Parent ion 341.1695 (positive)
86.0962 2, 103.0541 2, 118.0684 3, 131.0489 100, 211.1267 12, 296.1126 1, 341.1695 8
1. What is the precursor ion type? [M+H]+
2. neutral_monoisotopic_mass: 340.1609
3. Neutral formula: C20H24N2OS
4. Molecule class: Cinnamic acid amides
5. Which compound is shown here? Cinanserin
6. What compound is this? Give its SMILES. CN(C)CCCSc1ccccc1NC(=O)C=Cc1ccccc1
7. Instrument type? Orbitrap ID-X
8. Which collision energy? NCE 30%
